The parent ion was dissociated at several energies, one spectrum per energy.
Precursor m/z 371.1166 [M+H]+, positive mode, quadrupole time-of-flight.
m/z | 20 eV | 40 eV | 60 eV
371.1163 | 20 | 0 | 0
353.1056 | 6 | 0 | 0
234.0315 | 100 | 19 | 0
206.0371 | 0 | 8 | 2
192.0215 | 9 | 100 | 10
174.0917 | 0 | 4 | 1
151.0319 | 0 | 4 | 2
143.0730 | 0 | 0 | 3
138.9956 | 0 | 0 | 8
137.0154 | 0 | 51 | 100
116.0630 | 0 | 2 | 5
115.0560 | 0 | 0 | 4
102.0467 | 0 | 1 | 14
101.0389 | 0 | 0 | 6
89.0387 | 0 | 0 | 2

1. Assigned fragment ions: 234.0315 C12H9ClNO2+; 192.0215 C10H7ClNO+; 102.0467 C8H6+
2. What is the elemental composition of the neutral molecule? C20H19ClN2O3
3. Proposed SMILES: COCc1ccc(NC(=O)CCc2ncc(-c3ccc(Cl)cc3)o2)cc1
